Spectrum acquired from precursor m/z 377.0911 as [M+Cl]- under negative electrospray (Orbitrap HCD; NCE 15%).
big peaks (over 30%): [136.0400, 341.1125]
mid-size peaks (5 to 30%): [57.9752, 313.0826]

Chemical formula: C18H18N2O5. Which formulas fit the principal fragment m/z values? 313.0826 C16H13N2O5-; 136.0400 C7H6NO2-. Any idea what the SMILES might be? CCOC(=O)C(Cc1ccc([N+](=O)[O-])cc1)NC(=O)c1ccccc1.
